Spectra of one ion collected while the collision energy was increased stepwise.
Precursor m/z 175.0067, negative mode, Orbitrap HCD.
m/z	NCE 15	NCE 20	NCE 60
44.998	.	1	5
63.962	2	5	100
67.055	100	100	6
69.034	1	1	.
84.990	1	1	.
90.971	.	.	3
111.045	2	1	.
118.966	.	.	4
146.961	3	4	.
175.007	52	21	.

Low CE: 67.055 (C5H7-) most intense. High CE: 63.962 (O2S-) most intense.
Q: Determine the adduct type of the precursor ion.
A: [M-H]-
Q: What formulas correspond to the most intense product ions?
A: 67.055 C5H7-, 63.962 O2S-
Q: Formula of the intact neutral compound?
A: C6H8O4S
Q: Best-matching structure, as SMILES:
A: O=C(O)C1C2CS(=O)(=O)CC21
